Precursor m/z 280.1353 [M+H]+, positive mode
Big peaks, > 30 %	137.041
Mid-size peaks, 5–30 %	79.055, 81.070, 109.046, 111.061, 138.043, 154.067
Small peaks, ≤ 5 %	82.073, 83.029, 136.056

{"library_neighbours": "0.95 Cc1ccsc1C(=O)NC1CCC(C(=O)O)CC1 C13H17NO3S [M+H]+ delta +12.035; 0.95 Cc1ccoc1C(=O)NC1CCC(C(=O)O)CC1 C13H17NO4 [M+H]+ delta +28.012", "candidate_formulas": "C15H18FNO3 (+3.4 ppm), C13H20F3NS (+4.2 ppm), C13H15F2N5 (-5.5 ppm), C9H19FN5O2P (+7.1 ppm); 18 CHNOPSFCl formulas within 10 ppm", "formula": "C15H18FNO3", "precursor_ion": "C15H19FNO3+", "fragments": "154.067 C8H9FNO+; 137.041 C8H6FO+; 111.061 C7H8F+; 109.046 C7H6F+; 81.070 C6H9+; 79.055 C6H7+", "smiles": "Cc1ccc(C(=O)NC2CCC(C(=O)O)CC2)c(F)c1", "name": "4-(2-fluoro-4-methylbenzamido)cyclohexane-1-carboxylic acid", "instrument": "Bruker timsTOF Pro 2", "collision_energy": "40 eV", "ccs": "167.0"}
